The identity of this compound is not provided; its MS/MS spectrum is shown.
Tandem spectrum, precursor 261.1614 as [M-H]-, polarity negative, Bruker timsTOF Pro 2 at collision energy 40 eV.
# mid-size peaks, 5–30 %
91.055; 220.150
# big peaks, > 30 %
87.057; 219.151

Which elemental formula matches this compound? C15H22N2O2
Which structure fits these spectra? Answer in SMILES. CC(=O)NC(C)C(=O)NC(C)CCc1ccccc1
